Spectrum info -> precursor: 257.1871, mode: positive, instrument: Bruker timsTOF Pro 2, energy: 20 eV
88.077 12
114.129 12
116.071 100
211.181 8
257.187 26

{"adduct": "[M+H]+", "formula": "C13H24N2O3", "smiles": "CC(C(=O)O)N(C)CC(=O)N1C(C)CCCC1C"}
